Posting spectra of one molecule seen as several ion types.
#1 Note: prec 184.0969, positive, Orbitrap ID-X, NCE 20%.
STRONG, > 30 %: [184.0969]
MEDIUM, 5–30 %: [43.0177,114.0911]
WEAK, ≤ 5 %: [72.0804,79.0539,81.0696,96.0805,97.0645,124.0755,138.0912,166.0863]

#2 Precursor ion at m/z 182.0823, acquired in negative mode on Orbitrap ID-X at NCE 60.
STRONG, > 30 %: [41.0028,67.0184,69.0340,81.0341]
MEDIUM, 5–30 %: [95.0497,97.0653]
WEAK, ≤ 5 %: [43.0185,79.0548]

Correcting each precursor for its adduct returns 183.0896 from 184.0969 as [M+H]+, 183.0896 from 182.0823 as [M-H]-.
Elemental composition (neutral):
C9H13NO3
Exercise: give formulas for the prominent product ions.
from the [M-H]- precursor, 95.0497 C6H7O-, 81.0341 C5H5O-, 69.0340 C4H5O-, 67.0184 C4H3O-, 41.0028 C2HO-
Structure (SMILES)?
CCC(C(=O)O)c1c(C)noc1C
